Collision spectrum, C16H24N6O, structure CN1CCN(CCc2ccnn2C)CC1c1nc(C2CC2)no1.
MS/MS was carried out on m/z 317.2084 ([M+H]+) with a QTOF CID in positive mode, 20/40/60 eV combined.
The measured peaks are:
[82.066, 6] = C5H8N+, [83.063, 6] = C4H7N2+, [98.085, 4] = C5H10N2+, [109.077, 6] = C6H9N2+, [111.093, 100] = C6H11N2+, [207.161, 87] = C11H19N4+, [221.141, 5] = C11H17N4O+, [317.209, 2] = C16H25N6O+
